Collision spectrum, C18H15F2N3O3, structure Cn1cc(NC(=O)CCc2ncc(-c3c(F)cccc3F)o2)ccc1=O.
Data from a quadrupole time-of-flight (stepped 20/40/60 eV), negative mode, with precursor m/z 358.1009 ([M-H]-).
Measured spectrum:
93.0147 10 C6H2F-
108.0330 7 C5H4N2O-
113.0202 9 C6H3F2-
123.0554 3 C6H7N2O-
149.0280 30
160.0567 3 C10H7FN-
188.0522 64 C11H7FNO-
208.0579 11 C11H8F2NO-
244.0730 3 C12H10N3O3-
338.0960 17 C18H13FN3O3-
358.1011 100 C18H14F2N3O3-
CCS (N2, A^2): 191.7
